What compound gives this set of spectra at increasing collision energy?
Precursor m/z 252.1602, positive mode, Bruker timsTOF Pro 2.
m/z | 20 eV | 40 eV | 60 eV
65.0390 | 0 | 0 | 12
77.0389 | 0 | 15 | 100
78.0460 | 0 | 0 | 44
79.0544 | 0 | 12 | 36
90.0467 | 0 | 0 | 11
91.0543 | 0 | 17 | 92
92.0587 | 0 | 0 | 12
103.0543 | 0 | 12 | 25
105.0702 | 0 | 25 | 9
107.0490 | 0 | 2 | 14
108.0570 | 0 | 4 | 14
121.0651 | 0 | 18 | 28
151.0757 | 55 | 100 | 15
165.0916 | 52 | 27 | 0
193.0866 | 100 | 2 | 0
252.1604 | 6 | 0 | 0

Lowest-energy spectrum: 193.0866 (C11H13O3+) on top. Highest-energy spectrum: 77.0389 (C6H5+) on top.
Question: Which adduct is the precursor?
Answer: [M+H]+
Question: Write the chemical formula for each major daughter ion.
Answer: 193.0866 C11H13O3+, 165.0916 C10H13O2+, 151.0757 C9H11O2+, 121.0651 C8H9O+, 108.0570 C7H8O+, 107.0490 C7H7O+, 105.0702 C8H9+, 103.0543 C8H7+
Question: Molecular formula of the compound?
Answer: C14H21NO3
Question: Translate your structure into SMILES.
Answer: COc1cc(CCC(=O)NC(C)C)cc(OC)c1
